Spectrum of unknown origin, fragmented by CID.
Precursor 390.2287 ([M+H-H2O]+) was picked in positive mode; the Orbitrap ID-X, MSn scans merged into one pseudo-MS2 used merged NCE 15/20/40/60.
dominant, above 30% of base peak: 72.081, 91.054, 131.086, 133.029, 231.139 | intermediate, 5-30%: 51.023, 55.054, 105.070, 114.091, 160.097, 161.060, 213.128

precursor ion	C22H32NO5+
fragments	231.139 C15H19O2+, 131.086 C10H11+, 72.081 C4H10N+
diagnostic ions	72.081 = valine immonium
formula	C22H33NO6
smiles	C1(=O)OCC2(O)C1=CCC1C(C)(C)CCC(OC(=O)C(NC(C)=O)C(C)C)C12C
name	Berkedrimane B
